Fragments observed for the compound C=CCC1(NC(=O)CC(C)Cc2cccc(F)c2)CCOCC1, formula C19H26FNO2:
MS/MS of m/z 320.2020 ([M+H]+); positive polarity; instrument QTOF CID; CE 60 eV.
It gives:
109.045=1.00[C7H6F+]  146.053=0.10[C10H7F+]  79.055=0.06  81.071=0.05[C6H9+]  83.030=0.05  161.076=0.04[C11H10F+]  91.055=0.03  77.039=0.03
CCS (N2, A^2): 169.5
